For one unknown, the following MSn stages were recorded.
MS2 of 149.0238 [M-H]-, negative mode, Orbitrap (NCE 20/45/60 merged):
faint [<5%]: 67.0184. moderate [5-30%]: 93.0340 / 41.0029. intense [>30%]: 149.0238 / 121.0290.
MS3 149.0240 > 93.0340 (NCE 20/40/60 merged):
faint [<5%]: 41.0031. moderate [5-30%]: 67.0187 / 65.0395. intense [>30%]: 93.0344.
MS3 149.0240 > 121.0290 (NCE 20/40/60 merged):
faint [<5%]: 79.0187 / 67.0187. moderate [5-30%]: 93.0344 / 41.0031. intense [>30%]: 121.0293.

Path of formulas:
C8H5O3- -(C2O2)-> C6H5O-
C8H5O3- -(CO)-> C7H5O2-
Q: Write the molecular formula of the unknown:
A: C8H6O3
Q: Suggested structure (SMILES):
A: O=C1COc2cc(O)ccc21
